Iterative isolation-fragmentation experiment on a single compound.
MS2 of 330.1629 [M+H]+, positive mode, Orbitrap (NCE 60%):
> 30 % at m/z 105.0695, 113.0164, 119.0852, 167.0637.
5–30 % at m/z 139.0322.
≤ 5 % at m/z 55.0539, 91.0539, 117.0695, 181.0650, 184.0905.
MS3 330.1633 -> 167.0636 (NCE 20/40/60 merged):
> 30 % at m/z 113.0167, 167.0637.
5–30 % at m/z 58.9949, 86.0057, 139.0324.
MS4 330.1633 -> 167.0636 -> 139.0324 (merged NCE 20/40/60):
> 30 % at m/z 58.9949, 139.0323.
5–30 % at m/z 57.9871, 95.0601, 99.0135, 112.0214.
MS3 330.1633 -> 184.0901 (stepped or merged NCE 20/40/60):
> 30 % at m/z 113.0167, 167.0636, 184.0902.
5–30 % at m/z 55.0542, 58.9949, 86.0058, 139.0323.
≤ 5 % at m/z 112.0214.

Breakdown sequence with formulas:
C18H24N3OS+ -(C10H13NO)-> C8H11N2S+ -(C2H4)-> C6H7N2S+
C18H24N3OS+ -(C10H10O)-> C8H14N3S+
{"formula": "C18H23N3OS", "smiles": "Cc1ccccc1CCC(=O)NC1CCN(c2nccs2)CC1"}
